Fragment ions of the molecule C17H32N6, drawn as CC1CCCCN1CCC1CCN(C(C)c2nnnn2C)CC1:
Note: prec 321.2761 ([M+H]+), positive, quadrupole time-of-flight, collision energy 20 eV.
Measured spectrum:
237.2334 999 C15H29N2+
321.2768 627 C17H33N6+
140.1439 166 C9H18N+
222.1720 91 C11H20N5+
CCS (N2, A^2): 174.1
